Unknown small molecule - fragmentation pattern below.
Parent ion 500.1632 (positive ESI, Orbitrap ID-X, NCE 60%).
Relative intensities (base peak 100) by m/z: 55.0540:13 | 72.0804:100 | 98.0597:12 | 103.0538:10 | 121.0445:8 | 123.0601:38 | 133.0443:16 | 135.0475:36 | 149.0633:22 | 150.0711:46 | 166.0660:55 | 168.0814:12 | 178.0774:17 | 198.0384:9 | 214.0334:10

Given [M+H]+, one obtains M = 500.1632 - 1.0073 = 499.1559 Da.
Accurate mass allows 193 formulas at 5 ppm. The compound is C23H25F4N3O3S (+1.3 ppm, 11 rings plus double bonds).
What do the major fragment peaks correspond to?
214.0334 C9H9FNO2S+, loss of C14H17F3N2O
198.0384 C9H9FNOS+, loss of C14H17F3N2O2
150.0711 C9H9FN+, loss of C14H17F3N2O3S
133.0443 C9H6F+, loss of C14H20F3N3O3S
123.0601 C8H8F+, loss of C15H18F3N3O3S
103.0538 C8H7+, loss of C15H19F4N3O3S
98.0597 C5H8NO+, loss of C18H18F4N2O2S
72.0804 C4H10N+, loss of C19H16F4N2O3S
55.0540 C4H7+, loss of C19H19F4N3O3S
Substructure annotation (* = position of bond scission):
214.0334 *S(=O)(=O)c1cc(F)c2c(c1)CCNC2
150.0711 *c1cc(F)c2c(c1)CCNC2
98.0597 *C(=O)N1CCCC1
72.0804 *N1CCCC1
What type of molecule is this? Carboxylic acids and derivatives / Amino acids, peptides, and analogues
These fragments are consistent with PFI-2, C23H25F4N3O3S (C(=O)(C(Cc1cccc(C(F)(F)F)c1)NS(=O)(=O)c1cc(F)c2c(c1)CCNC2)N1CCCC1).
